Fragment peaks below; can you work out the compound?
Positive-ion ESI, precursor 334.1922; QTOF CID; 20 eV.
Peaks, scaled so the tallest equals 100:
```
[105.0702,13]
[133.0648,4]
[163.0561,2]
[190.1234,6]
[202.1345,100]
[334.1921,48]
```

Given [M+H]+, one obtains M = 334.1922 - 1.0073 = 333.1849 Da.
Formula: C21H23N3O, +2.4 ppm, RDBE 12 (one of 26 candidates at 10 ppm).
Major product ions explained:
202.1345 C12H16N3+, loss of C9H8O
190.1234 C12H16NO+, loss of C9H8N2
133.0648 C9H9O+, loss of C12H15N3
105.0702 C8H9+, loss of C13H15N3O
These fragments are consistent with 4-[4-(3-phenylpropanoyl)-1,4-diazepan-1-yl]benzonitrile, C21H23N3O (N#Cc1ccc(N2CCCN(C(=O)CCc3ccccc3)CC2)cc1).
